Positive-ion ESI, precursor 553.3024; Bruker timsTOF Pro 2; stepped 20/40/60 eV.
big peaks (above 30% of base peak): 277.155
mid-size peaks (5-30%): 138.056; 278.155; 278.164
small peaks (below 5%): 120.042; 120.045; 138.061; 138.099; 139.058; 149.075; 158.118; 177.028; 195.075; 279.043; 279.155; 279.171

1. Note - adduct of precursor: [2M+H]+
2. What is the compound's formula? C15H20N2O3
3. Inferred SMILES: O=C(O)CN(C(=O)Cc1cccnc1)C1CCCCC1
